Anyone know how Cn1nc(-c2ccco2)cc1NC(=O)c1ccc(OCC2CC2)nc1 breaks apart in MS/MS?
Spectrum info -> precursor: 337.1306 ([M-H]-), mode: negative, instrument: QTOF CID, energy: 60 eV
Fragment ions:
- MAJOR (>30%): 93.023 132.057 [C7H6N3-] 160.051 [C8H6N3O-] 253.074 [C13H9N4O2-] 281.068 [C14H9N4O3-]
- MODERATE (5-30%): 64.019 [C4H2N-] 118.029 [C7H4NO-] 161.034 [C8H5N2O2-] 161.039 174.031 [C8H4N3O2-] 188.047 [C9H6N3O2-] 197.058 198.065 238.061 [C13H8N3O2-]
